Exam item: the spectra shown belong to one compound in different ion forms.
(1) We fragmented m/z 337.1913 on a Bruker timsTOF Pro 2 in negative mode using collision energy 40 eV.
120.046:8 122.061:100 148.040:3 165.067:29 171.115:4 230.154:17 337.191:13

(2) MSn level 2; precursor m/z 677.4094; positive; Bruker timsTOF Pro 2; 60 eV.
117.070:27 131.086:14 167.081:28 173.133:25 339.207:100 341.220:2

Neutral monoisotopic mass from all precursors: 338.1986 from 337.1913 as [M-H]-, 338.2011 from 677.4094 as [2M+H]+.
1. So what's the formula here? C21H26N2O2
2. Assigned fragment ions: from the [M-H]- precursor, 230.154 C15H20NO-, 165.067 C8H9N2O2-, 148.040 C8H6NO2-, 122.061 C7H8NO-, 120.046 C7H6NO-
3. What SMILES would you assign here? CC1(C)CCc2ccccc2C(NC(=O)CCc2ccc(=O)[nH]c2)C1
